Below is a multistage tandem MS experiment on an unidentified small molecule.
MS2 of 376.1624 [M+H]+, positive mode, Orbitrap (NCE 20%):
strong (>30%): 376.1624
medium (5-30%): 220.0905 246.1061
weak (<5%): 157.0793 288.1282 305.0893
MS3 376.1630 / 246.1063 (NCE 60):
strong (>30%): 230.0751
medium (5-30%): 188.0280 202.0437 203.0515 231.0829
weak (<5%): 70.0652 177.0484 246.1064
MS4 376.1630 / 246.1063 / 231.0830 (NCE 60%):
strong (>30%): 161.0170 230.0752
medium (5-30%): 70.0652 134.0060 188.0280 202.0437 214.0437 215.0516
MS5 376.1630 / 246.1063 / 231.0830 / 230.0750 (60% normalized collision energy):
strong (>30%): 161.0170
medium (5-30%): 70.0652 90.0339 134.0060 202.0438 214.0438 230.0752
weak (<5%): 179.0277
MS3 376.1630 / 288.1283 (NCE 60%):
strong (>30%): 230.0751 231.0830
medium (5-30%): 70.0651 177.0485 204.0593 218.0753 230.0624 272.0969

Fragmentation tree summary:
C18H26N5S2+, minus C5H10N2S gives C13H16N3S+, minus CH3 gives C12H13N3S+, minus H gives C12H12N3S+
C18H26N5S2+, minus C4H8S gives C14H18N5S+
Question: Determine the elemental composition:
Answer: C18H25N5S2
Question: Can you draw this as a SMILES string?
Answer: CC(C)c1cc2c(N3CCN(C4=NCC(C)(C)S4)CC3)ncnc2s1
Question: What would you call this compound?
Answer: MI-3
